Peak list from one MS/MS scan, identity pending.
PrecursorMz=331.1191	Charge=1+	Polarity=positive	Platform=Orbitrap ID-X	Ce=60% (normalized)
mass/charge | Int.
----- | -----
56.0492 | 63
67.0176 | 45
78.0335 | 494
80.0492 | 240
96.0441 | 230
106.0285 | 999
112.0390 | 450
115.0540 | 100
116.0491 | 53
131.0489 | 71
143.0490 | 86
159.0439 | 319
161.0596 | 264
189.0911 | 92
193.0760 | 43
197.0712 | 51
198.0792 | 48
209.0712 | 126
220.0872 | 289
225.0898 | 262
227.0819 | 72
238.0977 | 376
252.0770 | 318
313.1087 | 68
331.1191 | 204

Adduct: [M+H]+
Neutral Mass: 330.1117
Precursor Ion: C19H15N4O2+
Fragments: 313.1087 C19H13N4O+, 252.0770 C14H10N3O2+, 209.0712 C13H9N2O+, 197.0712 C12H9N2O+, 116.0491 C8H6N+, 106.0285 C6H4NO+, 80.0492 C5H6N+, 78.0335 C5H4N+
Neutral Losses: H2O (water) to 313.1087
Formula: C19H14N4O2
Rdbe: 15
Groups: amide; benzene ring; pyridine
Smiles: Cc1cc(-c2nc3ncccc3o2)ccc1NC(=O)c1cccnc1
